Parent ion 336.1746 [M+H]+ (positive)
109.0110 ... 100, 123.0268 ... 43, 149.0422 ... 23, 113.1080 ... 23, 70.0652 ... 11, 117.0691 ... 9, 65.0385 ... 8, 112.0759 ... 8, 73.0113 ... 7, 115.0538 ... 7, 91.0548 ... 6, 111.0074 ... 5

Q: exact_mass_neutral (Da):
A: 335.1667
Q: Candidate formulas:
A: C17H25N3O2S (+1.7 ppm), C16H30ClNO2S (-3.7 ppm), C11H25ClF3N5O (-7.9 ppm); 36 CHNOPSFCl formulas within 10 ppm
Q: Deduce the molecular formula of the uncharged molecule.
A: C17H25N3O2S
Q: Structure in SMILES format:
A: CCC(Sc1ccccc1)C(=O)N1CCCN(CC(N)=O)CC1
Q: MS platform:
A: Bruker timsTOF Pro 2
Q: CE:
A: 60 eV
Q: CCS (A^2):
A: 177.0
